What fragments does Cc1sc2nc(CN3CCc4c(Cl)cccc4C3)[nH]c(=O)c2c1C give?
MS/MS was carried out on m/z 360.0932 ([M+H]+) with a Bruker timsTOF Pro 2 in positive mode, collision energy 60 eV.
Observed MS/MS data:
166.033 100
180.058 39 C8H10N3S+
115.055 21 C9H7+
151.032 19 C7H7N2S+
116.062 13 C9H8+
144.081 8 C10H10N+
139.031 8 C8H8Cl+
138.038 7
193.043 6 C9H9N2OS+
117.070 5 C9H9+
145.090 4 C10H11N+
178.042 4 C10H9ClN+
